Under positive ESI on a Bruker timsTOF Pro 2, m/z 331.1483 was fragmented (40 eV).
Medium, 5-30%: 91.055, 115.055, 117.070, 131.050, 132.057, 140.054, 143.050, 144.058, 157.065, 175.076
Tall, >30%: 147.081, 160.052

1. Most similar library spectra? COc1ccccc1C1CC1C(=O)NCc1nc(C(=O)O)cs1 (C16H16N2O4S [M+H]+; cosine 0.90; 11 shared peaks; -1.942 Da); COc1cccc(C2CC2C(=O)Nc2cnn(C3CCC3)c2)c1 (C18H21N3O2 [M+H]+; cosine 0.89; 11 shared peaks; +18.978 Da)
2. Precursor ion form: [M+H]+
3. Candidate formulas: C13H25F2O5P (+0.8 ppm), C15H23FN2O3S (-1.0 ppm), C18H22N2O2S (+2.5 ppm), C13H23ClN6S (+5.1 ppm); 60 CHNOPSFCl formulas within 10 ppm
4. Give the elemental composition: C18H22N2O2S
5. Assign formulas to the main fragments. 175.076 C11H11O2+; 160.052 C10H8O2+; 147.081 C10H11O+
6. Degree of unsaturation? 9
7. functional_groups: amide; methoxy; benzene ring; thiazole
8. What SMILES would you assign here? COc1ccccc1C1CC1C(=O)NCc1nc(C(C)C)cs1
